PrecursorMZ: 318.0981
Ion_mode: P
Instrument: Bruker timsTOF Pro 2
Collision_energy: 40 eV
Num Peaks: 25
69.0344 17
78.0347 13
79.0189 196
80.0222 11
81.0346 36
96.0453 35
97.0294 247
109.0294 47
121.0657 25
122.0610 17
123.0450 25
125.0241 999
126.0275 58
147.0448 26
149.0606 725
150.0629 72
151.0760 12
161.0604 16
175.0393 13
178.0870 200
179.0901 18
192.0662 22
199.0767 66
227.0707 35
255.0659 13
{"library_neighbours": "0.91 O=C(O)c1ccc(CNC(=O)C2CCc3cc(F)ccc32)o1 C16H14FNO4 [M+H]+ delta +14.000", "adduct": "[M+H]+", "formula": "C16H15NO6", "precursor_ion": "C16H16NO6+", "name": "5-{[2-(2,3-dihydro-1,4-benzodioxin-6-yl)acetamido]methyl}furan-2-carboxylic acid", "smiles": "O=C(Cc1ccc2c(c1)OCCO2)NCc1ccc(C(=O)O)o1"}
